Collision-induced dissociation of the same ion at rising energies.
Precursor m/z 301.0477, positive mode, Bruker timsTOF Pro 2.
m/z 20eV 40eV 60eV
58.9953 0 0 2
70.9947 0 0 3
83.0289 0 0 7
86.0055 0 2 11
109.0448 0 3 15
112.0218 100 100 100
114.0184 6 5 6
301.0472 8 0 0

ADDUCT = [M+H]+
FRAGMENTS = 112.0218 C5H6NS+, 109.0448 C7H6F+, 86.0055 C3H4NS+
FORMULA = C12H13FN2O2S2
SMILES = Cc1ccc(F)cc1S(=O)(=O)NC(C)c1nccs1
